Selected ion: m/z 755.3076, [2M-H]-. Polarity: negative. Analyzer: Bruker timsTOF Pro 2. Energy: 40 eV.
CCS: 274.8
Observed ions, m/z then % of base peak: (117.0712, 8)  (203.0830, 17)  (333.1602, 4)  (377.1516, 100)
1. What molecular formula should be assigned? C22H22N2O4
2. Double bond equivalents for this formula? 13
3. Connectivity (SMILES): O=C(O)C1CN(C(=O)c2ccc(N3CCCC3=O)cc2)CC1c1ccccc1
